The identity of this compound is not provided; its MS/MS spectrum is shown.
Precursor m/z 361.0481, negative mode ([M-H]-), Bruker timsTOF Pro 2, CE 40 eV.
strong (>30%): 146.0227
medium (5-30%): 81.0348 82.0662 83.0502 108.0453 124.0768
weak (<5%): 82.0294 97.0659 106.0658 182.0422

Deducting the [M-H]- adduct from the precursor gives 361.0481 + 1.0073 = 362.0554 Da.
Against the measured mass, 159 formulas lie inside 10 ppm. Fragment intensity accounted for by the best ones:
C16H11FN2O7 +1.0 ppm, 100%
C14H13F3N2O4S +1.6 ppm, 100%
C17H10ClF3N4 +2.1 ppm, 100%
C15H9F3N6S -2.1 ppm, 100%
C13H12F2N2O8 -2.2 ppm, 100%
Equally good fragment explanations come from C14H13F3N2O4S and C16H11FN2O7. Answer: C14H13F3N2O4S, with +1.6 ppm error and RDBE 8.
Fragment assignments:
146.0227 C6H3F3N-, loss of C8H9NO4S
82.0294 C4H4NO-, loss of C10H8F3NO3S
81.0348 C5H5O-, loss of C9H7F3N2O3S
Q: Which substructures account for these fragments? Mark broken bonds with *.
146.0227 *Nc1ccc(F)c(F)c1F
82.0294 *c1cc(C)on1
Candidate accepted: Cc1cc(CS(=O)(=O)C(C)C(=O)Nc2ccc(F)c(F)c2F)no1, C14H13F3N2O4S.
Note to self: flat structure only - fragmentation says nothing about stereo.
